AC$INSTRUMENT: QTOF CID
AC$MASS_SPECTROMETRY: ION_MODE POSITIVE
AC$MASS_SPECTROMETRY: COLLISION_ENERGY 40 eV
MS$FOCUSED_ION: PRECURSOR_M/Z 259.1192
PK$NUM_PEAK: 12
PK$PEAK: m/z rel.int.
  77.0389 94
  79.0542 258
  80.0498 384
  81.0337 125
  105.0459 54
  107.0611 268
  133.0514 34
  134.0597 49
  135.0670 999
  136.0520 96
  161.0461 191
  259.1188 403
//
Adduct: [M+H]+
Formula: C13H14N4O2
Smiles: O=C(Nc1ccc2[nH]nnc2c1)C1CC2CCC1O2
Name: N-(1H-1,2,3-benzotriazol-5-yl)-7-oxabicyclo[2.2.1]heptane-2-carboxamide
